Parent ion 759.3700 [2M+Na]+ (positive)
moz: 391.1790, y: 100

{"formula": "C22H25FN2O2", "instrument": "Bruker timsTOF Pro 2", "collision_energy": "20 eV", "ccs": "275.2"}
